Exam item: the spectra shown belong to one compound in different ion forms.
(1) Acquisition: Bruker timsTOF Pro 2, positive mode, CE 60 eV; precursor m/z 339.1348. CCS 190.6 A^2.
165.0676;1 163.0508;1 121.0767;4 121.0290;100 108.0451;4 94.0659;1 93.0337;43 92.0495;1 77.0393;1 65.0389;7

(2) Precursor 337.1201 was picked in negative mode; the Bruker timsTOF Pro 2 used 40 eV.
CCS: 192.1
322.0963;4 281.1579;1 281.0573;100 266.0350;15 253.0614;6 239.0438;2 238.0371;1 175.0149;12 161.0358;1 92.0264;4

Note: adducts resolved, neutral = 338.1275 from 339.1348 as [M+H]+, 338.1274 from 337.1201 as [M-H]-.
- What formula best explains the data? C19H18N2O4
- Which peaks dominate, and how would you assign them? from the [M-H]- precursor, 281.0573 C15H9N2O4-; 266.0350 C14H6N2O4-; 253.0614 C14H9N2O3-; 175.0149 C8H3N2O3-; 92.0264 C6H4O-
- Common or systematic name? 4-(cyclopropylmethoxy)-N-(3-methyl-2-oxo-2,3-dihydro-1,3-benzoxazol-6-yl)benzamide
- 2D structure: Cn1c(=O)oc2cc(NC(=O)c3ccc(OCC4CC4)cc3)ccc21
